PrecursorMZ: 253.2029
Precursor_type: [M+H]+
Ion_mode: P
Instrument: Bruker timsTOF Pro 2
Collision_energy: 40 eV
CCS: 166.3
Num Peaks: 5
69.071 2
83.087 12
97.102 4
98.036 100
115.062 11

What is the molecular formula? C13H24N4O. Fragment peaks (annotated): 115.062 C3H7N4O+, 98.036 C3H4N3O+, 97.102 C7H13+, 83.087 C6H11+. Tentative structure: CC(C)CCC1CCCC1NCc1nc(=O)[nH][nH]1.
